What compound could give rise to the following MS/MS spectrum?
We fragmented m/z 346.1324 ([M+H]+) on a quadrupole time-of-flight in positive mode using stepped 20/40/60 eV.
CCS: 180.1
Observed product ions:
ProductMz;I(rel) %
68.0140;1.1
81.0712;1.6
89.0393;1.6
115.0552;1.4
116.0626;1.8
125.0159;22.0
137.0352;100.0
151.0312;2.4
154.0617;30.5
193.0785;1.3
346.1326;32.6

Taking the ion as [M+H]+, the neutral mass is 346.1324 - 1.0073 = 345.1251 Da.
Within 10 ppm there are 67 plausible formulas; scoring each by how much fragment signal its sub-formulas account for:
C13H17F2N5O4 +0.8 ppm, 100%
C18H20ClN3O2 +2.1 ppm, 100%
C16H19N5O2S -2.4 ppm, 100%
C17H20N3O3P +2.6 ppm, 100%
C16H16FN5O3 +4.1 ppm, 100%
Fragments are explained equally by C18H20ClN3O2 and C13H17F2N5O4; identified formula C18H20ClN3O2 (+2.1 ppm, RDBE 10).
My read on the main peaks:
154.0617 C6H8N3O2+, loss of C12H13Cl
137.0352 C6H5N2O2+, loss of C12H16ClN
125.0159 C7H6Cl+, loss of C11H15N3O2; chlorobenzyl
Spectrum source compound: C1COc2cc(C(=O)NC3CCCC(c4cccc(Cl)c4)C3)nn21, C18H20ClN3O2.
